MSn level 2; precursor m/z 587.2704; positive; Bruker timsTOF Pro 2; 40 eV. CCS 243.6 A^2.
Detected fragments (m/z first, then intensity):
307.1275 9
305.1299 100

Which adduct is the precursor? [2M+Na]+. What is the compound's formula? C14H22N2O2S. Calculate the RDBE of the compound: 5.
